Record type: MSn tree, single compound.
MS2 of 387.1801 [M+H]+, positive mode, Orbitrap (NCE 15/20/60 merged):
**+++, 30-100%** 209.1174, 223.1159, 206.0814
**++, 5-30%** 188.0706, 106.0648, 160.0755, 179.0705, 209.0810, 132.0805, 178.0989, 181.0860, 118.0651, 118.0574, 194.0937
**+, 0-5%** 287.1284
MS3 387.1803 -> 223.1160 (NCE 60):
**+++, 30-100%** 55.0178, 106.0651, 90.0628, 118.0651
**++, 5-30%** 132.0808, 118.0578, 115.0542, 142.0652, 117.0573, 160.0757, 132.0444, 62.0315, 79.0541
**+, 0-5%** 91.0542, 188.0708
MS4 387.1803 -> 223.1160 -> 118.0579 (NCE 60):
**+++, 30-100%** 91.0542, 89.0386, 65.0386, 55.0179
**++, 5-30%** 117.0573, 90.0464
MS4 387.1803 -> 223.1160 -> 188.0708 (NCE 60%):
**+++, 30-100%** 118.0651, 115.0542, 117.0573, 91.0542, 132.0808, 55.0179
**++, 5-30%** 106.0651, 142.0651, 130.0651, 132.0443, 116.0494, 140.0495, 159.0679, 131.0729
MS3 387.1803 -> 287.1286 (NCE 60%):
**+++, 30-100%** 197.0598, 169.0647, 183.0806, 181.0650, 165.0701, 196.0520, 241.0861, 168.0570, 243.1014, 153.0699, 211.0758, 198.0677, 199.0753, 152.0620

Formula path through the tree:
C22H27O6+ -(C5H8O2)-> C17H19O4+
1. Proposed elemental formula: C22H26O6
2. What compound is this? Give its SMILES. COc1cc(C=CC=O)ccc1OC(C)Cc1cc(OC)c(OC)c(OC)c1
